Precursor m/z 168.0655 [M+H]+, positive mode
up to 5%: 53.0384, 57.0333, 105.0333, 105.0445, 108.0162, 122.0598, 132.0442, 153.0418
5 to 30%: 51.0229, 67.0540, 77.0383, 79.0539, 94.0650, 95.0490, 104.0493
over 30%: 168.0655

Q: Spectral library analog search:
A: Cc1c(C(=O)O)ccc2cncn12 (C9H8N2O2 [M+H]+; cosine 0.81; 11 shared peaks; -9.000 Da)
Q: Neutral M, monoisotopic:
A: 167.0582
Q: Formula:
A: C8H9NO3
Q: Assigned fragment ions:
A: 153.0418 C7H7NO3+, 132.0442 C8H6NO+, 122.0598 C7H8NO+, 105.0333 C7H5O+, 104.0493 C7H6N+, 94.0650 C6H8N+
Q: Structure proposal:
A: CCc1cc(C(=O)O)cc(=O)[nH]1
Q: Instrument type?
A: Orbitrap ID-X, MSn scans merged into one pseudo-MS2
Q: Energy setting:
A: merged NCE 20/40/45/60
